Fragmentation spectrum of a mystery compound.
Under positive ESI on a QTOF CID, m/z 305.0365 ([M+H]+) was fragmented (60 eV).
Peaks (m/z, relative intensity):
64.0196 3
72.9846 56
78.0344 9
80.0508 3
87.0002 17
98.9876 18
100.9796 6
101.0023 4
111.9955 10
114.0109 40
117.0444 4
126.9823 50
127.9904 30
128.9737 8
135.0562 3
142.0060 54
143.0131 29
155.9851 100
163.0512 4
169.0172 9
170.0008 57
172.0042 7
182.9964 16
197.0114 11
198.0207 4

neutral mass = 304.0285
formula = C11H13ClN2O4S
rdbe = 6
smiles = COc1ncc(C(=O)NC2CCS(=O)(=O)C2)cc1Cl
